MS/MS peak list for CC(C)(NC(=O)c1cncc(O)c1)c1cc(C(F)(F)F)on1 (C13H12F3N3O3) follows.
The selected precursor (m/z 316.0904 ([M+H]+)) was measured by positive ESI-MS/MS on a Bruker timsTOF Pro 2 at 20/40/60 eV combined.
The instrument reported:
316.0914, 100 [C13H13F3N3O3+] | 179.0819, 15 [C9H11N2O2+] | 178.0479, 2 [C7H7F3NO+] | 164.0585, 6 [C8H8N2O2+] | 139.0506, 30 [C6H7N2O2+] | 138.0554, 3 [C7H8NO2+] | 136.0638, 3 | 122.0607, 3 | 122.0242, 18 [C6H4NO2+] | 96.0450, 18 [C5H6NO+]
95.0370, 9 [C5H5NO+] | 94.0294, 19
Ion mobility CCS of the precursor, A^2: 178.7
